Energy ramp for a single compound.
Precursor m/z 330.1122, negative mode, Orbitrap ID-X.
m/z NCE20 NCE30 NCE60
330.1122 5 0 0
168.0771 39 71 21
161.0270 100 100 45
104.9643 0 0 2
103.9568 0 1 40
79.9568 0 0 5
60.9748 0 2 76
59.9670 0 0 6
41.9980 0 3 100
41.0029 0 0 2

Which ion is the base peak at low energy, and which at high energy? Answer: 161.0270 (C6H9O3S-) and 41.9980 (CNO-), respectively.
Adduct: [M-H]-
Fragments: 168.0771 C7H10N3O2-; 161.0270 C6H9O3S-; 103.9568 C2O3S-; 60.9748 CHOS-; 41.9980 CNO-
Formula: C13H21N3O5S
Smiles: CC(C)(C)S(=O)(=O)CC(=O)N1CCCC(c2n[nH]c(=O)o2)C1
